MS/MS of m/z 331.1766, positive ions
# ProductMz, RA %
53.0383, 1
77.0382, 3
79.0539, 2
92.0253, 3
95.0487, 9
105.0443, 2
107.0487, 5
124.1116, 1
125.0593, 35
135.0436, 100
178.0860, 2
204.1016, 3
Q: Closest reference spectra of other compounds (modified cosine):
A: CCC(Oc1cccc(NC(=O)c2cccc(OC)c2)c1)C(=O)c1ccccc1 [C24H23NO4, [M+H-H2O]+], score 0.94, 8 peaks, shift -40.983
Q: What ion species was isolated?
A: [M+H]+
Q: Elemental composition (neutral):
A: C17H22N4O3
Q: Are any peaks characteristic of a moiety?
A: 135.0436 = methylenedioxybenzyl or methoxybenzoyl; 77.0382 = phenyl
Q: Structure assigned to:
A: 1-(3-methoxybenzoyl)-4-[1-(3-methyl-1,2,4-oxadiazol-5-yl)ethyl]piperazine
Q: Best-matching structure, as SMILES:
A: N1(C(C)c2nc(C)no2)CCN(C(=O)c2cccc(OC)c2)CC1
Q: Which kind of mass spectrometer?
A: Orbitrap ID-X
Q: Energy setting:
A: 60% (normalized)
